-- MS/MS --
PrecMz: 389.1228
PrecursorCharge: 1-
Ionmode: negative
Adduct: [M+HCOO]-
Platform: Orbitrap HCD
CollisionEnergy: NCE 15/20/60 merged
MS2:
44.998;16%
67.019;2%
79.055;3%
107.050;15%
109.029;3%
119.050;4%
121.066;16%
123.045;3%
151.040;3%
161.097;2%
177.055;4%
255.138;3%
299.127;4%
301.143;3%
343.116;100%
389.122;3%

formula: C19H20O6
groups: lactone, alcohol, furan
smiles: CC1CC2(O)OC(=O)C3=C2C(CCC3)C12CC(c1ccoc1)OC2=O
